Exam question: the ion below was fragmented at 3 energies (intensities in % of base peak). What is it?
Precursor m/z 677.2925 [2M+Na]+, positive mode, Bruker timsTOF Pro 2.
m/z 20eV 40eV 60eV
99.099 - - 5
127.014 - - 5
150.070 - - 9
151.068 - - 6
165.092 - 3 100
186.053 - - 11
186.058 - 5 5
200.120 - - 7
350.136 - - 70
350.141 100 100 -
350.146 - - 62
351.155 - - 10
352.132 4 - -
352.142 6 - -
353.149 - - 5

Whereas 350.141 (C16H25NNaO4S+) is the most intense fragment under gentle conditions, 165.092 (C10H13O2+) prevails under harsh ones.
What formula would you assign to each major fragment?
350.141 C16H25NNaO4S+, 186.053 C9H9NNaO2+, 165.092 C10H13O2+
Best-fit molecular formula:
C16H25NO4S
Proposed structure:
COc1ccc(OC)c(C(C)NS(=O)(=O)CC2CCCC2)c1
